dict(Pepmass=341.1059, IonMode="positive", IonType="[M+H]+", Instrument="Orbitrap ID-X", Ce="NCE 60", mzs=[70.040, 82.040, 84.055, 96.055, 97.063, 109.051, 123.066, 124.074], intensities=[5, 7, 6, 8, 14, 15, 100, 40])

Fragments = 124.074 C5H8N4+, 123.066 C5H7N4+, 109.051 C4H5N4+, 97.063 C4H7N3+, 96.055 C4H6N3+
Formula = C17H16N4O2S
Rdbe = 12
Smiles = O=S(=O)(c1cccc(-c2ccccc2)c1)N1CCCn2ncnc21
